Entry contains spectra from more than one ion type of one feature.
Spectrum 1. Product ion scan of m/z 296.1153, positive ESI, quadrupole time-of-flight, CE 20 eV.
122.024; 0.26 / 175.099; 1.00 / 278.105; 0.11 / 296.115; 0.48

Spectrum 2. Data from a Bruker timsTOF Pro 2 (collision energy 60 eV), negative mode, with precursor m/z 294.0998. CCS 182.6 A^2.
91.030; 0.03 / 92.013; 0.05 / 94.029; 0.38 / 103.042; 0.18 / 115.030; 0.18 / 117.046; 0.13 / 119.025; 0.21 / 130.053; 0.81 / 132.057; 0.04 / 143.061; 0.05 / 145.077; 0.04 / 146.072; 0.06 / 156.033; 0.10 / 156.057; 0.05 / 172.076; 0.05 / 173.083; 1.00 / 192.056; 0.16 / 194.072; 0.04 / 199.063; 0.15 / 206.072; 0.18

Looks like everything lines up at 295.1080 from 296.1153 as [M+H]+, 295.1071 from 294.0998 as [M-H]- neutral.
Q: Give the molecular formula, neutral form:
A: C15H13N5O2
Q: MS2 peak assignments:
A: from the [M+H]+ precursor, 278.105 C15H12N5O+; 175.099 C9H11N4+; 122.024 C6H4NO2+
Q: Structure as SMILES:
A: Cc1nc(-c2cccc(NC(=O)c3cccnc3O)c2)n[nH]1
